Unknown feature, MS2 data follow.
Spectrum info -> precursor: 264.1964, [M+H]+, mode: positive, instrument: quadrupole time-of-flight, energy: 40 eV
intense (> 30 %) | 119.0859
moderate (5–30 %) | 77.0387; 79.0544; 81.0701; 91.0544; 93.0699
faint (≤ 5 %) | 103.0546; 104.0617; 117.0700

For [M+H]+ the neutral molecule weighs 264.1964 - 1.0073 = 263.1891.
5 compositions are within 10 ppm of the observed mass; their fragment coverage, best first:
C16H25NO2 +2.3 ppm, 100%
C9H22FN7O +8.1 ppm, 8%
C9H25N7S -0.3 ppm, 7%
C11H26ClN5 +5.5 ppm, 0%
Of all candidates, C16H25NO2 explains the product ions best (+2.3 ppm, RDBE 5).
Fragment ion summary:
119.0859 C9H11+, loss of C7H15NO2
91.0544 C7H7+, loss of C9H19NO2; benzyl/tropylium
81.0701 C6H9+, loss of C10H17NO2
79.0544 C6H7+, loss of C10H19NO2
77.0387 C6H5+, loss of C10H21NO2; phenyl
Which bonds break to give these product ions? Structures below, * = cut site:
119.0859 *Cc1cccc(C)c1C
Structure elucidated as Cc1cccc(CNC2(CCO)CCOCC2)c1C; its formula is C16H25NO2.
